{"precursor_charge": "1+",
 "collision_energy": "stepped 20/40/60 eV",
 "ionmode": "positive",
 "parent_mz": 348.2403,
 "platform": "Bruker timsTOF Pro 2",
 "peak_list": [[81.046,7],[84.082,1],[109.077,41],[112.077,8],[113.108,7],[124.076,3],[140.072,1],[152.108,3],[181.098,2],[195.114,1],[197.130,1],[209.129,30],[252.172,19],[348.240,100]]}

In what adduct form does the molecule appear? [M+H]+. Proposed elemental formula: C18H29N5O2. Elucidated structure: CCn1ccnc1CN1CCCN(C(=O)C2(C(=O)NC)CCC2)CC1.
